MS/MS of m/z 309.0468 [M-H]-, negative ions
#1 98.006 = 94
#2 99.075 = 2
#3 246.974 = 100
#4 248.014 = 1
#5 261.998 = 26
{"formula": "C14H15ClN2O2S", "fragments": "261.998 C12H7ClN2OS-; 246.974 C11H4ClN2OS-; 98.006 C4H4NS-", "rdbe": "8", "groups": "amide, methoxy, benzene ring, aryl chloride", "smiles": "COCC(NC(=O)c1csnc1C)c1ccc(Cl)cc1", "instrument": "Bruker timsTOF Pro 2", "collision_energy": "40 eV", "ccs": "191.0"}
